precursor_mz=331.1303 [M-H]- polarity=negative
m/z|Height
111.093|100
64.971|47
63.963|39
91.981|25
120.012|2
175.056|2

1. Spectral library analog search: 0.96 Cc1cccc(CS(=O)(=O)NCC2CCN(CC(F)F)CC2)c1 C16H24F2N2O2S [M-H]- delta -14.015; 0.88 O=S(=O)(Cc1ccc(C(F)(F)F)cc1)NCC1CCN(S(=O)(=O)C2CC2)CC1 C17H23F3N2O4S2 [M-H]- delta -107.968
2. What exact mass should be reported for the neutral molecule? 332.1370
3. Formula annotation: C15H22F2N2O2S
4. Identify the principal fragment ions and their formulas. 111.093 C6H11N2-; 64.971 HO2S-; 63.963 O2S-
5. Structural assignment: O=S(=O)(Cc1ccccc1)NCC1CCN(CC(F)F)CC1
6. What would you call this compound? N-{[1-(2,2-difluoroethyl)piperidin-4-yl]methyl}-1-phenylmethanesulfonamide
7. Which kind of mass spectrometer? Bruker timsTOF Pro 2
8. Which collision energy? 60 eV
9. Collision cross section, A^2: 180.1
